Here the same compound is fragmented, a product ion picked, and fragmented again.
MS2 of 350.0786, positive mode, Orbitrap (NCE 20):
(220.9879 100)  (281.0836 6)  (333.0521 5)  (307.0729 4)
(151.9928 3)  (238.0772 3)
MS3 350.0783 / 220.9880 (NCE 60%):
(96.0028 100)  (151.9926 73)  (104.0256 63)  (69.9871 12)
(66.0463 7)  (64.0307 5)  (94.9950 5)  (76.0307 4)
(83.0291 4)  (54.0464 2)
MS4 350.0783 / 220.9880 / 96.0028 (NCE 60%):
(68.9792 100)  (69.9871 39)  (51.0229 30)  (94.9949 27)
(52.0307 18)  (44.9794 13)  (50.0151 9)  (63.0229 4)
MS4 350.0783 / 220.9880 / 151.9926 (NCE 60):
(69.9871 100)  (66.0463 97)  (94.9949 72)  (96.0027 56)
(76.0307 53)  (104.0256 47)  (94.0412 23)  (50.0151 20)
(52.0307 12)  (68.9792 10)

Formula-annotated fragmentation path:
C13H15F3N3O3S+, minus C5H11N3O gives C8H4F3O2S+, minus C3F3O2 gives C5H4S+
C13H15F3N3O3S+, minus C5H11N3O gives C8H4F3O2S+, minus CF3 gives C7H4O2S+
Ion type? [M+H]+
Suggest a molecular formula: C13H14F3N3O3S
Best-matching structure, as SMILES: NC(=O)NC1CCN(C(=O)c2ccccc2[S+]([O-])C(F)(F)F)C1
